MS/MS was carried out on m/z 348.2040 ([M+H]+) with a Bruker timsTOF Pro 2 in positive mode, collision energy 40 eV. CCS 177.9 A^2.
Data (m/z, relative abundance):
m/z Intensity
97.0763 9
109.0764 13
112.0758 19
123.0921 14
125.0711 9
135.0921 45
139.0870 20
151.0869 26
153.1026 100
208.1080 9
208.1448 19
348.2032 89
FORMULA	C17H25N5O3
SMILES	c1c(C)nn(CC2CN(Cc3cc(=O)n(C)c(=O)n3C)CCO2)c1C
